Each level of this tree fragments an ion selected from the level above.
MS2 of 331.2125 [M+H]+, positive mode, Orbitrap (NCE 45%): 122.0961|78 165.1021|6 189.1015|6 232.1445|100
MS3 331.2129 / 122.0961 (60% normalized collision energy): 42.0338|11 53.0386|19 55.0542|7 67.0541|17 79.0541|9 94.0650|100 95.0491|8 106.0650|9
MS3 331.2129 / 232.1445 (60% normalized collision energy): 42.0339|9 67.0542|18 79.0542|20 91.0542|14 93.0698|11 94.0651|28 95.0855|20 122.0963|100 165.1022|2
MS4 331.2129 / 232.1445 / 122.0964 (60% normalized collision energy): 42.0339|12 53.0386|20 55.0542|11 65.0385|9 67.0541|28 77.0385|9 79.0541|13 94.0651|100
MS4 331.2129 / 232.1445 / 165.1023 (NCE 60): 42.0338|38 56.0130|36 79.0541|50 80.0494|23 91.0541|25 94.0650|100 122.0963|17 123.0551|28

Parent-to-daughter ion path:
C18H27N4O2+, minus C10H15N3O2 gives C8H12N+
C18H27N4O2+, minus C5H9NO gives C13H18N3O+, minus C5H6N2O gives C8H12N+
C18H27N4O2+, minus C5H9NO gives C13H18N3O+, minus C4H5N gives C9H13N2O+
Q: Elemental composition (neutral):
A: C18H26N4O2
Q: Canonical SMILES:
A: O=C(CN1CC2CCCC2(c2nnc(C3CC3)o2)C1)NCC1CC1
